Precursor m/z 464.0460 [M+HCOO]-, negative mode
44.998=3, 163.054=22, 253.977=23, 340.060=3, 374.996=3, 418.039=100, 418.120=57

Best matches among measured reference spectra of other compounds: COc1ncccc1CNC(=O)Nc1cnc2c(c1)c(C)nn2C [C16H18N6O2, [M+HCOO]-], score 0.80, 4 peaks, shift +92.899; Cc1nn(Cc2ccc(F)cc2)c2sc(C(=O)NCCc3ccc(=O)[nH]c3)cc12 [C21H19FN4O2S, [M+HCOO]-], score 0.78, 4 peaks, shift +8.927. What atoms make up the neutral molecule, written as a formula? C16H19Cl2N3O4S. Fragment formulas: 418.039 C16H18Cl2N3O4S-, 163.054 C5H11N2O2S-. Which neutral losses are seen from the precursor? CH2O2 (formic acid from the adduct) to 418.039. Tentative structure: CS(=O)(=O)N1CCN(C(=O)CNC(=O)C=Cc2ccc(Cl)c(Cl)c2)CC1. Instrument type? Orbitrap ID-X. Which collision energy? 20% (normalized).
